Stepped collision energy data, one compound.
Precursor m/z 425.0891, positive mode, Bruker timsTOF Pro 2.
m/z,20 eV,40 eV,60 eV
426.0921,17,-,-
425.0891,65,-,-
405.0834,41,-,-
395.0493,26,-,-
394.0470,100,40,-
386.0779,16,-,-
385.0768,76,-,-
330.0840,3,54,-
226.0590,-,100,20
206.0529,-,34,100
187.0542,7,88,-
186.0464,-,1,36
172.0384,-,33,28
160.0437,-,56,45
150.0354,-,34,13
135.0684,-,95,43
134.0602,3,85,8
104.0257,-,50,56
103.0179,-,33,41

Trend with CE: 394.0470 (C17H11F3N3O3S+) dominant early, 206.0529 (C10H6F2N3+) dominant late.
ADDUCT: [M+H]+
FRAGMENTS: 405.0834 C18H15F2N4O3S+, 394.0470 C17H11F3N3O3S+, 385.0768 C18H14FN4O3S+, 226.0590 C10H7F3N3+, 206.0529 C10H6F2N3+, 186.0464 C10H5FN3+, 134.0602 C8H8NO+, 103.0179 C7H3O+
FORMULA: C18H15F3N4O3S
SMILES: CNC(=O)c1ccc(S(=O)(=O)Nc2cnn(-c3ccccc3)c2C(F)(F)F)cc1
